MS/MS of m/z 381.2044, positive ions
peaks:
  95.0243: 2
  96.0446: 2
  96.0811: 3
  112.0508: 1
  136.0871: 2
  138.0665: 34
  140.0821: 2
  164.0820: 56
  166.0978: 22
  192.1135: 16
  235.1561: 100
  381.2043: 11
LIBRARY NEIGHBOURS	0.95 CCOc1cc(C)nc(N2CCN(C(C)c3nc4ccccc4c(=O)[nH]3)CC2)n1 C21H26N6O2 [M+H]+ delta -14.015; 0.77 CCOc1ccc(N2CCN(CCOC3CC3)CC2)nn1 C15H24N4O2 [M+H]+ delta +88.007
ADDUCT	[M+H]+
NEUTRAL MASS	380.1961
FORMULA	C20H24N6O2
FRAGMENTS	235.1561 C12H19N4O+; 164.0820 C8H10N3O+; 138.0665 C6H8N3O+
RDBE	12
SMILES	C1CN(C(C)c2nc3ccccc3c(=O)[nH]2)CCN1c1nccc(OCC)n1
INSTRUMENT	Bruker timsTOF Pro 2
COLLISION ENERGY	stepped 20/40/60 eV
CCS	197.7
